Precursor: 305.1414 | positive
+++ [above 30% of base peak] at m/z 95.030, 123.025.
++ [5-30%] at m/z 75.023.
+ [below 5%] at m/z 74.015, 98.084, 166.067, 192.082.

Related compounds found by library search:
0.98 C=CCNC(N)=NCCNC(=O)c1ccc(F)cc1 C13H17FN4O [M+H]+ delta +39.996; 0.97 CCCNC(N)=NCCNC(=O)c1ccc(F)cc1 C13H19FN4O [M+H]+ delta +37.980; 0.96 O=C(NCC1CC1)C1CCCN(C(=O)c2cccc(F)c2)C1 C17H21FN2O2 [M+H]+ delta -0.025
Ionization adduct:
[M+H]+
Candidate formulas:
C15H17FN4O2 (+1.9 ppm), C15H20N4OS (-5.5 ppm), C8H22F2N6S2 (+8.5 ppm); 34 CHNOPSFCl formulas within 10 ppm
What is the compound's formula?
C15H17FN4O2
Determine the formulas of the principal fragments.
123.025 C7H4FO+, 95.030 C6H4F+, 75.023 C6H3+
In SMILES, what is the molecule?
Cc1noc(CN2CCN(C(=O)c3cccc(F)c3)CC2)n1
Instrument:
Bruker timsTOF Pro 2
CE:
60 eV
Collision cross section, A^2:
175.9
